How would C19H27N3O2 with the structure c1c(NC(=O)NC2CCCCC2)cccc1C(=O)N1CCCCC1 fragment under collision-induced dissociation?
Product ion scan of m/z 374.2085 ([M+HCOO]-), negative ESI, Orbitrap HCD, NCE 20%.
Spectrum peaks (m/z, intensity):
ABUNDANT (30-100%): 44.998, 328.202 [C19H26N3O2-]. LESS ABUNDANT (5-30%): 203.118.
